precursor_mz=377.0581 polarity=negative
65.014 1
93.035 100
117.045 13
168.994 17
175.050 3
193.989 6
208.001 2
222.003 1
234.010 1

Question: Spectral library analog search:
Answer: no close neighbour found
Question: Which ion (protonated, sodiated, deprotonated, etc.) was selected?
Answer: [M-H]-
Question: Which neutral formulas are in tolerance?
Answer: C18H13F3N2O2S (+1.0 ppm), C12H22Cl2FN2O4P (-6.5 ppm), C12H14Cl2F2N8 (-8.7 ppm); 183 CHNOPSFCl formulas within 10 ppm
Question: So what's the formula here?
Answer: C18H13F3N2O2S
Question: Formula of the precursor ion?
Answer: C18H12F3N2O2S-
Question: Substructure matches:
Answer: amide, benzene ring, thiazole, aryl fluoride
Question: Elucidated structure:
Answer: O=C(COc1ccccc1)Nc1ncc(Cc2ccc(F)c(F)c2F)s1
Question: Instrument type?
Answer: Bruker timsTOF Pro 2
Question: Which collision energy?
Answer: 60 eV
Question: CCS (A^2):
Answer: 189.5
